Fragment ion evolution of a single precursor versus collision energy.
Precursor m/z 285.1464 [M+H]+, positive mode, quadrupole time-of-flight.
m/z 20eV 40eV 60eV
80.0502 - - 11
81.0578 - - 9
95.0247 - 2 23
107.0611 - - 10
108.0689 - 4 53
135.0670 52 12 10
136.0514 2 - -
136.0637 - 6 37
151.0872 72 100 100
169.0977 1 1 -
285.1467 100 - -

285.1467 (C14H17N6O+) is most intense at low collision energy but is overtaken by 151.0872 (C8H11N2O+) at high collision energy.
formula	C14H16N6O
smiles	CC(C)(C)c1cc(C(=O)Nc2ccnc3ccnn23)[nH]n1
